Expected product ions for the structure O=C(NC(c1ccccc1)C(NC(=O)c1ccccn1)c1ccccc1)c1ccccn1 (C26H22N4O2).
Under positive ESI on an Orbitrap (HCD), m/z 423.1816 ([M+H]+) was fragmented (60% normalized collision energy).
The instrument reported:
msms = [(78.0334,0.18,"C5H4N+"),(96.0440,0.97),(124.0390,0.25),(167.0855,1.00),(178.0778,0.20,"C14H10+"),(179.0856,0.31,"C14H11+"),(180.0812,0.08),(283.1238,0.45,"C20H15N2+")]
